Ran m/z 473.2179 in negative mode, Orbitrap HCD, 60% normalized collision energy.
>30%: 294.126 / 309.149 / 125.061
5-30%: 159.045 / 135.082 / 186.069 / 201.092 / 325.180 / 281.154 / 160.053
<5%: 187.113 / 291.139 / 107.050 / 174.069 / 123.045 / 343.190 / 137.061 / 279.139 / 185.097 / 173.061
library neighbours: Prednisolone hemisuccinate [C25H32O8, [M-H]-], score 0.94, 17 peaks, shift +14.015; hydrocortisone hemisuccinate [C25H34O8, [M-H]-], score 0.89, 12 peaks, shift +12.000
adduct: [M-H]-
formula: C26H34O8
precursor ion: C26H33O8-
smiles: CC1CC2C(C(O)CC3(C)C2CCC3(O)C(=O)COC(=O)CCC(=O)O)C2(C)C=CC(=O)C=C12
name: Methylprednisolone hemisuccinate
